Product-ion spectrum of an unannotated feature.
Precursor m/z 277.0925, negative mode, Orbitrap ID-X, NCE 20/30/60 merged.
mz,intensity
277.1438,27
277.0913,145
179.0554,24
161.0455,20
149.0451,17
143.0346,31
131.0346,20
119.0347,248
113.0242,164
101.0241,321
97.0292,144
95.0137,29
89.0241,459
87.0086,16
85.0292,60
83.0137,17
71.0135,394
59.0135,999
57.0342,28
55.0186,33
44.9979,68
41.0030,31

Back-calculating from [M-H]-, 277.0925 + 1.0073 yields a neutral mass of 278.0998 Da.
Candidates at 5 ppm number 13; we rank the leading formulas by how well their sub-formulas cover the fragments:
C11H18O8 -1.4 ppm, 100%
C12H19FO4S +3.5 ppm, 98%
C12H22O3S2 -4.5 ppm, 88%
C7H14F4N4O3 -1.5 ppm, 79%
Tied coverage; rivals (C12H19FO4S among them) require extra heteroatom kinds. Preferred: C11H18O8, -1.4 ppm, RDBE 3.
Product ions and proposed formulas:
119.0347 C4H7O4-, loss of C7H10O4
113.0242 C5H5O3-, loss of C6H12O5; hexuronic-acid or hexose ring fragment
101.0241 C4H5O3-, loss of C7H12O5
97.0292 C5H5O2-, loss of a hexose (C6H12O6)
89.0241 C3H5O3-, loss of C8H12O5
85.0292 C4H5O2-, loss of C7H12O6
71.0135 C3H3O2-, loss of C8H14O6
59.0135 C2H3O2-, loss of C9H14O6; acetate or sugar cross-ring ion
44.9979 CHO2-, loss of C10H16O6
Spectrum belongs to Securiterpenoside (C11H18O8); structure given as C=C(CCOC1OC(CO)C(O)C(O)C1O)C(=O)O.
